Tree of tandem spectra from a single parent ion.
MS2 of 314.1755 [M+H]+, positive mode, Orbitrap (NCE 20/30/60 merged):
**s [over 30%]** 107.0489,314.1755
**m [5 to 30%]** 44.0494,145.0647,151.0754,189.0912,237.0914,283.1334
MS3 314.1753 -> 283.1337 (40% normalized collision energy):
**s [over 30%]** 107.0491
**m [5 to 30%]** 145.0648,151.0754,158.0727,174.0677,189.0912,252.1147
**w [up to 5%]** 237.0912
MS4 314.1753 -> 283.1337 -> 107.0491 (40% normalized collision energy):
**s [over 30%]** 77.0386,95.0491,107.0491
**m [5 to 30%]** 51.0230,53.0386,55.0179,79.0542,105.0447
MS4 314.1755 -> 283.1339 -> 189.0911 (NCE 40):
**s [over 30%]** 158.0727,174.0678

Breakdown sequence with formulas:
C19H24NO3+ -(CH5N)-> C18H19O3+ -(C11H12O2)-> C7H7O+
C19H24NO3+ -(CH5N)-> C18H19O3+ -(C6H6O)-> C12H13O2+
- From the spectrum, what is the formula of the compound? C19H23NO3
- Classification: Isoquinolines and derivatives / Benzylisoquinolines
- Elucidated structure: COc1cc2c(cc1OC)C(Cc1ccc(O)cc1)N(C)CC2
- Name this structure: Armepavine
- Source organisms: Nelumbo nucifera, Berberis integerrima, Berberis turcomanica, Nelumbo lutea and others
